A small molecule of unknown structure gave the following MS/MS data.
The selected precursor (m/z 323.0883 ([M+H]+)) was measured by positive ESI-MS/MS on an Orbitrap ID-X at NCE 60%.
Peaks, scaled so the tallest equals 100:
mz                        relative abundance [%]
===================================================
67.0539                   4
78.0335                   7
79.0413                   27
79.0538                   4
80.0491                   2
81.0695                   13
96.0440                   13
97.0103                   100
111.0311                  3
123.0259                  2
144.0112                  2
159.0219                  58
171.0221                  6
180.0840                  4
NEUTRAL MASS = 322.0810
FORMULA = C15H18N2O2S2
GROUPS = sulfonamide; pyridine; thiophene
SMILES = O=S(=O)(NCC1(c2ccsc2)CCCC1)c1cccnc1
